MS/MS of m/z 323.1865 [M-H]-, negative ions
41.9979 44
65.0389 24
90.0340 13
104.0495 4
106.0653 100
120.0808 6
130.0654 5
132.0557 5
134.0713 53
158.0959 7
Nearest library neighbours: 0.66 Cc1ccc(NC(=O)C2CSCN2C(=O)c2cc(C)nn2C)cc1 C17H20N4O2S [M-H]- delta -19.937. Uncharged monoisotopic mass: 324.1950. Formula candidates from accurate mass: C18H28O5 (+0.3 ppm), C12H29N4O4P (+3.5 ppm), C19H24N4O (-3.8 ppm); 13 CHNOPSFCl formulas within 5 ppm. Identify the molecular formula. C19H24N4O. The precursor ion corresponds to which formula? C19H23N4O-. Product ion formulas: 134.0713 C7H8N3-, 120.0808 C8H10N-, 106.0653 C7H8N-, 90.0340 C6H4N-, 41.9979 CNO-. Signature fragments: 41.9979 = cyanate. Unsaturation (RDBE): 10. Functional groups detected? amide; aniline nitrogen; benzene ring; pyridine. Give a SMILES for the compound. CCC(Nc1ccc(C)cc1C)C(=O)NN=Cc1cccc(C)n1. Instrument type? Orbitrap ID-X. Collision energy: NCE 60%.
